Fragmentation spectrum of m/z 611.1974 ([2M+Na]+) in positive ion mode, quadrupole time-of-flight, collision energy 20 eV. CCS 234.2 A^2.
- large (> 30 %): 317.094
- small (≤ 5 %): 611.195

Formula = C14H18N2O3S
Precursor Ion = C28H36N4NaO6S2+
Rdbe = 7
